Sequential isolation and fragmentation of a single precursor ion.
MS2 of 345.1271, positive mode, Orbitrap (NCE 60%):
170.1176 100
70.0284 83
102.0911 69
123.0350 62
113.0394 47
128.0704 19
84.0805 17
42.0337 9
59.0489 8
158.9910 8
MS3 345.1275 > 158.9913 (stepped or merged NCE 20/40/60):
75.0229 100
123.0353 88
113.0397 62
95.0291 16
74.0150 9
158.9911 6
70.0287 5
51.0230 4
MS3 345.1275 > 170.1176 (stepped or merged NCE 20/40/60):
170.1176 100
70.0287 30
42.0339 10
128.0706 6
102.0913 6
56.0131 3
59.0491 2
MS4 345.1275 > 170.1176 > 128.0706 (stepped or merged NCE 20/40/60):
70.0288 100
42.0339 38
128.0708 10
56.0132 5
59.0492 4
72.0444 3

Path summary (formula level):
C15H22FN2O4S+ -(C9H18N2O2)-> C6H4FO2S+
C15H22FN2O4S+ -(C6H6FNO2S)-> C9H16NO2+ -(C3H6)-> C6H10NO2+
{"adduct": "[M+H]+", "formula": "C15H21FN2O4S", "smiles": "CC1CN(C(=O)CCCNS(=O)(=O)c2ccc(F)cc2)CCO1"}
